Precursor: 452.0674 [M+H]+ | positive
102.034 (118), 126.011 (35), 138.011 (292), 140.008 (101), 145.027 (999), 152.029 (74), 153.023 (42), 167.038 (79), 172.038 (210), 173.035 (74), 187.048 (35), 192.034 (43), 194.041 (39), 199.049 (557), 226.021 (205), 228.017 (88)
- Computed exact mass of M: 451.0594
- Formula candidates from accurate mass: C16H16ClF2N3O8 (+1.6 ppm), C18H13ClF3N7S (+1.7 ppm), C12H22Cl2F3NO9 (-5.0 ppm), C18H18ClF4N3S2 (+7.6 ppm), C25H19Cl2NOS (+8.2 ppm); 350 CHNOPSFCl formulas within 10 ppm
- Assigned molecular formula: C18H13ClF3N7S
- MS2 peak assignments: 145.027 C7H4F3+
- Please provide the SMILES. Cn1c(SCc2nnnn2-c2ccc(C(F)(F)F)cc2)nnc1-c1ccccc1Cl
- Which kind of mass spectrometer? Bruker timsTOF Pro 2
- Collision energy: 60 eV
- CCS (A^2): 205.8
